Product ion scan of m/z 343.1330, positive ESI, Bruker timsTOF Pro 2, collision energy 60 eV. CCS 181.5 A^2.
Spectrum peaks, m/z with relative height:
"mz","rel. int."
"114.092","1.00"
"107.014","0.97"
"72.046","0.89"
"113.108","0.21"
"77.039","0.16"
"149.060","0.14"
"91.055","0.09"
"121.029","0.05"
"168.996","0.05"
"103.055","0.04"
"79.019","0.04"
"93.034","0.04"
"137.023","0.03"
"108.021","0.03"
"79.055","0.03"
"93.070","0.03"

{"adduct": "[M+H]+", "formula": "C15H22N2O5S", "smiles": "CN(C)C(=O)CCCNS(=O)(=O)c1ccc2c(c1)OCCCO2", "name": "4-(3,4-dihydro-2H-1,5-benzodioxepine-7-sulfonamido)-N,N-dimethylbutanamide"}
